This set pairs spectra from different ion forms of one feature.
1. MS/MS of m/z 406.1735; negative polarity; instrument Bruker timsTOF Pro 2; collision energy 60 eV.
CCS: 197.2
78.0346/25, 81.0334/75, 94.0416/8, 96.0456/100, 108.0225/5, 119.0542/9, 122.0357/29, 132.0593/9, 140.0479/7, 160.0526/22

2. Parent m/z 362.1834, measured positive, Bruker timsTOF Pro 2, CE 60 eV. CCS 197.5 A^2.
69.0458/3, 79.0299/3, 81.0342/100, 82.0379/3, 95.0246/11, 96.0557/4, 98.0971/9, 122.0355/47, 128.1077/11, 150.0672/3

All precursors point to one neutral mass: 361.1753 from 406.1735 as [M+HCOO]-; 361.1761 from 362.1834 as [M+H]+.
- Elemental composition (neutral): C17H23N5O4
- For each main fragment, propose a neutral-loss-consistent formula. from the [M+H]+ precursor, 128.1077 C7H14NO+; 122.0355 C5H4N3O+; 98.0971 C6H12N+; 95.0246 C4H3N2O+; 81.0342 C5H5O+
- Compound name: 3-{1-[2-(2,6-dimethylmorpholin-4-yl)-2-oxoethyl]-1H-pyrazol-4-yl}-1-[(furan-2-yl)methyl]urea
- Structure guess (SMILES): CC1CN(C(=O)Cn2cc(NC(=O)NCc3ccco3)cn2)CC(C)O1
